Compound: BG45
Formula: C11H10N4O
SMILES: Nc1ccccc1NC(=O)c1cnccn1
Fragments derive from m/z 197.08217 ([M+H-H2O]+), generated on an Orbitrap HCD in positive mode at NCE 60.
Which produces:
52.01798	17
65.03831	82
79.02880	6
86.00324	100
92.04916	82
119.06010	26
143.06026	16
144.05534	8
170.07132	23
197.08235	99
